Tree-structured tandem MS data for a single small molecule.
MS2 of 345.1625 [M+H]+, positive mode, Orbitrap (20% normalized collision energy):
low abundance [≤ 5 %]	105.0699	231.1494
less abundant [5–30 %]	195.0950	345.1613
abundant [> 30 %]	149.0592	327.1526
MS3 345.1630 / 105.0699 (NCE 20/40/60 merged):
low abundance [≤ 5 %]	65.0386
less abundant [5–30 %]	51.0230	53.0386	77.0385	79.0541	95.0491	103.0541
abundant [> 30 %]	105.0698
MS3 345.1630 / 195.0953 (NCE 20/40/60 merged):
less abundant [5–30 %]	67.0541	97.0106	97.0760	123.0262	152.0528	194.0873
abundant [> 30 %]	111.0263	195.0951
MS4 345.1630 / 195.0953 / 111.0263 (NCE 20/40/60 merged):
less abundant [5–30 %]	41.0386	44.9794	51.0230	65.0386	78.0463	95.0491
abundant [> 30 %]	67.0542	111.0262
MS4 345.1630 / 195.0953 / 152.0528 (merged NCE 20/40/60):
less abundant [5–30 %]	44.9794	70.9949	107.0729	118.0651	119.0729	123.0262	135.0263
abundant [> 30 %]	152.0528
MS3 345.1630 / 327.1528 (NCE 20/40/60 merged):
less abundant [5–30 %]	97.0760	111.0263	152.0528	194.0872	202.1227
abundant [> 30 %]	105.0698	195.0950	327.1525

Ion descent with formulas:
C19H25N2O2S+, minus C11H16N2O2S gives C8H9+
C19H25N2O2S+, minus C9H10O2 gives C10H15N2S+, minus C4H8N2 gives C6H7S+
C19H25N2O2S+, minus C9H10O2 gives C10H15N2S+, minus C2H5N gives C8H10NS+
C19H25N2O2S+, minus H2O gives C19H23N2OS+
formula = C19H24N2O2S
smiles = c1c(C)cccc1CC(=O)N1CCN(CC(O)c2cccs2)CC1
